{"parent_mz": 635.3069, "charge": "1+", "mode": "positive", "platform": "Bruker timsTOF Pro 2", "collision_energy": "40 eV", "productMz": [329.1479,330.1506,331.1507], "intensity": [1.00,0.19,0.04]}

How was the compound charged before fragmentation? [2M+Na]+
Best-fit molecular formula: C16H22N2O4
What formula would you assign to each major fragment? 329.1479 C16H22N2NaO4+
